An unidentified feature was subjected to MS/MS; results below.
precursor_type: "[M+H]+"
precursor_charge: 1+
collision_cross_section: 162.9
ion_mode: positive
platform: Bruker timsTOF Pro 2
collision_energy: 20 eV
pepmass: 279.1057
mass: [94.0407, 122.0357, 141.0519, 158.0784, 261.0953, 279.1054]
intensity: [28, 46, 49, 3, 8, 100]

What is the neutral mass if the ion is [M+H]+? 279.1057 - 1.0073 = 278.0984 Da.
Of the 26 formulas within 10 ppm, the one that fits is C13H12F2N4O (+1.8 ppm, RDBE 9).
Annotated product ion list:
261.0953 C13H11F2N4+, loss of water (H2O)
158.0784 C8H10F2N+, loss of C5H3N3O
141.0519 C8H7F2+, loss of C5H6N4O
122.0357 C5H4N3O+, loss of C8H9F2N
Result: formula C13H12F2N4O, SMILES Nc1nccnc1C(=O)NCCc1c(F)cccc1F
